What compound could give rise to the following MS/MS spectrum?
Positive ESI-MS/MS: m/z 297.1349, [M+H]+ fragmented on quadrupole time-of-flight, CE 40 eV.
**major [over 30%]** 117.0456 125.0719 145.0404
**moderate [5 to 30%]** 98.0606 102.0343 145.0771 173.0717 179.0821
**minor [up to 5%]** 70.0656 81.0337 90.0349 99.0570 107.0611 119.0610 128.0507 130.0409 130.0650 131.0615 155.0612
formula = C16H16N4O2
name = N-(3-cyanophenyl)-3-(4,5-dimethyl-6-oxo-1,6-dihydropyrimidin-1-yl)propanamide
smiles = c1(=O)c(C)c(C)ncn1CCC(=O)Nc1cccc(C#N)c1
